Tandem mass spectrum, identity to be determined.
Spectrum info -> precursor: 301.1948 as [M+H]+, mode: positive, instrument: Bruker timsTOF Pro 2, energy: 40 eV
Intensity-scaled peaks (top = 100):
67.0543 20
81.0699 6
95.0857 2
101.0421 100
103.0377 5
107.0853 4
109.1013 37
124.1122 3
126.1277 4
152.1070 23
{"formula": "C15H28N2O2S", "smiles": "COCCC1(CNC(=O)NCC2CCCS2)CCCC1"}
